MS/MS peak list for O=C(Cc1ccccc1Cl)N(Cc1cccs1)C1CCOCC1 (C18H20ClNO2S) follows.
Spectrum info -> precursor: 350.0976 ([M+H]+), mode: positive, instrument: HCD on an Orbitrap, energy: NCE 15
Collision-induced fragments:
**+++ (over 30%)** 97.011 [C5H5S+] / 114.091 [C6H12NO+]
**++ (5 to 30%)** 184.052 [C9H11ClNO+] / 266.094 [C14H17ClNO2+] / 350.097 [C18H21ClNO2S+]
**+ (up to 5%)** 46.065 / 83.049 [C5H7O+]
